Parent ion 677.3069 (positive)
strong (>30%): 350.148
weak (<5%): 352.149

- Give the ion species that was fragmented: [2M+Na]+
- Formula: C18H21N3O3
- PRECURSOR_FORMULA: C36H42N6NaO6+
- Instrument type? Bruker timsTOF Pro 2
- CE: 40 eV
- Collision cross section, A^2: 244.0
